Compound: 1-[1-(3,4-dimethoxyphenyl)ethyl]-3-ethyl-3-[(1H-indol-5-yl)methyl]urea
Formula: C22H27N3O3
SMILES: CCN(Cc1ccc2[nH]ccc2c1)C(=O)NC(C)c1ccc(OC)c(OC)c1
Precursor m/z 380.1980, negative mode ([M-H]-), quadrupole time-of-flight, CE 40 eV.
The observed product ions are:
87.057 (5, C3H7N2O-), 105.035 (2, C7H5O-), 116.052 (3, C8H6N-), 120.082 (7, C8H10N-), 122.038 (10), 134.038 (2), 137.061 (100, C8H9O2-), 150.055 (2), 164.073 (4, C9H10NO2-), 173.108 (9, C11H13N2-), 176.036 (4), 180.101 (3), 206.081 (4), 251.140 (17, C13H19N2O3-)
